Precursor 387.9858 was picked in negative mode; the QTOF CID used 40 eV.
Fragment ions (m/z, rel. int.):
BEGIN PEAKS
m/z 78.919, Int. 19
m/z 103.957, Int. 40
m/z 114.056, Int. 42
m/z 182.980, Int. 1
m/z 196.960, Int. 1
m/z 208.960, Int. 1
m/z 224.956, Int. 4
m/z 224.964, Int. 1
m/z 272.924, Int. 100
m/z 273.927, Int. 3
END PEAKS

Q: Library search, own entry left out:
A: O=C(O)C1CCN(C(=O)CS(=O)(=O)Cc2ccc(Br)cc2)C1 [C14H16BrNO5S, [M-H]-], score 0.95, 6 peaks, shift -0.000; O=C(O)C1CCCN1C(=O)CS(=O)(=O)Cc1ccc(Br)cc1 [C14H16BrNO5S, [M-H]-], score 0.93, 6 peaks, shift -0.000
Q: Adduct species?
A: [M-H]-
Q: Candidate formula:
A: C14H16BrNO5S
Q: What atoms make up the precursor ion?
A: C14H15BrNO5S-
Q: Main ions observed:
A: 272.924 C9H6BrO3S-; 114.056 C5H8NO2-; 103.957 C2O3S-
Q: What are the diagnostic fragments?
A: 78.919 = bromide
Q: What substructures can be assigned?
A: carboxylic acid; amide; sulfone; benzene ring; pyrrolidine; aryl bromide
Q: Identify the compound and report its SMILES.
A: O=C(O)C1CCN(C(=O)CS(=O)(=O)Cc2cccc(Br)c2)C1
